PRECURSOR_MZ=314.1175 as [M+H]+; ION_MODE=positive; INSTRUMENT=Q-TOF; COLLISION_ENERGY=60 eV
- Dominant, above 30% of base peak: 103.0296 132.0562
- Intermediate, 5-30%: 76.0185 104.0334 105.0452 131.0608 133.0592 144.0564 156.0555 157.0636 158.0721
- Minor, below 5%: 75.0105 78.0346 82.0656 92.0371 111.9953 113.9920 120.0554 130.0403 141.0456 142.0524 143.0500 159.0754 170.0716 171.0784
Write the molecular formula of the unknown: C16H16ClN5
What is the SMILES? C1CC(Nc2ccc(Cl)cn2)CCN1c1ccc(C#N)cn1
